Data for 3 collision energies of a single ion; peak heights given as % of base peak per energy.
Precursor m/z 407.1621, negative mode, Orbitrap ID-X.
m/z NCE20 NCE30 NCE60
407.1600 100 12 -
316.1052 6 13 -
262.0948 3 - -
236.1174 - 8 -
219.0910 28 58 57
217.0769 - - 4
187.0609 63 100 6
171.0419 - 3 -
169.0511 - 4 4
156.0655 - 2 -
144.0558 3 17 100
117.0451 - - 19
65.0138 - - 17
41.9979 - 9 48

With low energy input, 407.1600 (C24H19N6O-) is the prominent product ion; with high energy input, 144.0558 (C8H6N3-) is.
Ion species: [M-H]-
Note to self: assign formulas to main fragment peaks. 316.1052 C17H12N6O-; 219.0910 C15H11N2-; 187.0609 C9H7N4O-; 144.0558 C8H6N3-; 117.0451 C7H5N2-; 65.0138 C3HN2-; 41.9979 CNO-
Composition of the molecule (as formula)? C24H20N6O
Suggested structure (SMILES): O=C(NC(Cc1ccccc1)c1nc2ccccc2[nH]1)c1cc(-c2ccccn2)n[nH]1
